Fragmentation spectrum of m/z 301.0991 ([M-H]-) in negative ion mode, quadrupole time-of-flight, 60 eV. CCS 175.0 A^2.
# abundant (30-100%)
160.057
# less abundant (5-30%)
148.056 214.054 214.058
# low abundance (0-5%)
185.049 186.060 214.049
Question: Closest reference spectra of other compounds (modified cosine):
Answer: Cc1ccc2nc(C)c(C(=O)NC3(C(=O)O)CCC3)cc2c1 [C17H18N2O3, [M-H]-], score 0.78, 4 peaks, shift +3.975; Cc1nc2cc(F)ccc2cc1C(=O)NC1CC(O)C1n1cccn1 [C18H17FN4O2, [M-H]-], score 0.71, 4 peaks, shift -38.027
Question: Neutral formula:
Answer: C16H15FN2O3
Question: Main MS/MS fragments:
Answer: 160.057 C10H7FN-; 148.056 C9H7FN-
Question: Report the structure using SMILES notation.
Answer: Cc1nc2cc(F)ccc2cc1C(=O)NC1(C(=O)O)CCC1
